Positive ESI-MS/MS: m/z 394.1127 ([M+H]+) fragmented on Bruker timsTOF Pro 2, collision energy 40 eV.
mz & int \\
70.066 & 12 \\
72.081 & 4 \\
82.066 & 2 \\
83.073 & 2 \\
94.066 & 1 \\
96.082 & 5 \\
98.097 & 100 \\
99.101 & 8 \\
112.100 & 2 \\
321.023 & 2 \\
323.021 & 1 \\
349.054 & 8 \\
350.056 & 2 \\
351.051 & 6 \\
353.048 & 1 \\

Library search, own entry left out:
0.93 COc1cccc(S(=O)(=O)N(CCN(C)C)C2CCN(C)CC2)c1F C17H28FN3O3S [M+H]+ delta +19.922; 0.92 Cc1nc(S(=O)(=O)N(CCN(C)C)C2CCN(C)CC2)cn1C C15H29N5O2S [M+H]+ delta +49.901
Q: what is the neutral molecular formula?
C16H25Cl2N3O2S
Neutral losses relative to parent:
C2H7N (dimethylamine or ethylamine) to 349.054
Equivalents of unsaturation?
5
Candidate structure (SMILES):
CN(C)CCN(C1CCN(C)CC1)S(=O)(=O)c1ccc(Cl)c(Cl)c1
